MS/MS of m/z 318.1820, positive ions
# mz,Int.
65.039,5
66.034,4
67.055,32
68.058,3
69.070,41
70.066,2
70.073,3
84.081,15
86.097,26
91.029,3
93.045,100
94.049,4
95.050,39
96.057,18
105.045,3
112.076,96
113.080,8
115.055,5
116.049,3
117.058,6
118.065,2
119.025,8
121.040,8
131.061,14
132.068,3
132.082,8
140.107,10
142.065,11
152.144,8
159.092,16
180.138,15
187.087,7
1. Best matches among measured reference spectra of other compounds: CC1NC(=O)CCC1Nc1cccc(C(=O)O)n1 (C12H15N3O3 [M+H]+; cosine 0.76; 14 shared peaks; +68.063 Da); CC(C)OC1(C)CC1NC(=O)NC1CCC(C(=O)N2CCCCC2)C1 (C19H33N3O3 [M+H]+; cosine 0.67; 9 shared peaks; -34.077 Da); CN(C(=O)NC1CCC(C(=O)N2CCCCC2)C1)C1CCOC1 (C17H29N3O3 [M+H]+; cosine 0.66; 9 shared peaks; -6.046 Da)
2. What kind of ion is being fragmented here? [M+H]+
3. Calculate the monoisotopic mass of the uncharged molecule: 317.1739
4. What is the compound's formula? C17H23N3O3
5. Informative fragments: 84.081 = tetrahydropyridinium (piperidine type)
6. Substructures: carboxylic acid, amide, pyridine, piperidine
7. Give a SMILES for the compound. O=C(O)c1cccc(NC2CCC(C(=O)N3CCCCC3)C2)n1
8. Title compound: 6-{[(1S,3R)-3-(piperidine-1-carbonyl)cyclopentyl]amino}pyridine-2-carboxylic acid
9. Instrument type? Bruker timsTOF Pro 2
10. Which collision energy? 60 eV
11. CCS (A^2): 179.4
